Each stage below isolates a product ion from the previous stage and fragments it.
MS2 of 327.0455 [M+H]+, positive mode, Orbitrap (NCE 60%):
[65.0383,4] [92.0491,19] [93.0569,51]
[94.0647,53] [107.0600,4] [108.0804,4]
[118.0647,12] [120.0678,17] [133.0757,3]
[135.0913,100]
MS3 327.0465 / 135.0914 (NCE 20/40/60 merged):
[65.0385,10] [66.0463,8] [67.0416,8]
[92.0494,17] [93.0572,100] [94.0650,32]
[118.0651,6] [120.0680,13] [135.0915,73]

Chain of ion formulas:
C13H15N2O4S2+, minus C5H4O4S2 gives C8H11N2+
- Composition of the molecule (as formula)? C13H14N2O4S2
- Name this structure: 2-{N-[(pyridin-3-yl)methyl]thiophene-3-sulfonamido}propanoic acid
- Structure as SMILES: CC(C(=O)O)N(Cc1cccnc1)S(=O)(=O)c1ccsc1
